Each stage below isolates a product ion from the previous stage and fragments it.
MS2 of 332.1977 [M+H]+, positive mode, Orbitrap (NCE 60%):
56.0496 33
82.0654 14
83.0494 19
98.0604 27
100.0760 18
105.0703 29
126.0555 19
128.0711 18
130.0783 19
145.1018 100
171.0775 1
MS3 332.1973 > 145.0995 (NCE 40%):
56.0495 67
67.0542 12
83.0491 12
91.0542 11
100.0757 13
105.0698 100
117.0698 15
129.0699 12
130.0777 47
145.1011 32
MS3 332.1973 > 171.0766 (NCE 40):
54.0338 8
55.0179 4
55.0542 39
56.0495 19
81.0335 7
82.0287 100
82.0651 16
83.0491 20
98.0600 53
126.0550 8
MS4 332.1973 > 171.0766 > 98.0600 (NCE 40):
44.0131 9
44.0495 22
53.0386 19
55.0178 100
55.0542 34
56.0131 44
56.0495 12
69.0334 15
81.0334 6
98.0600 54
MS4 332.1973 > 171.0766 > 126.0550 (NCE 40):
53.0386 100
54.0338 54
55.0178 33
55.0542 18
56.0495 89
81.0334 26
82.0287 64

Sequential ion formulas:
C18H26N3O3+ -(C11H15N)-> C7H11N2O3+ -(C2H3NO2)-> C5H8NO+
C18H26N3O3+ -(C11H15N)-> C7H11N2O3+ -(CH3NO)-> C6H8NO2+
Provide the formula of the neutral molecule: C18H25N3O3
Proposed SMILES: Cc1ccc2c(c1)C(NC(=O)NCC1CCC(C(N)=O)O1)C(C)C2
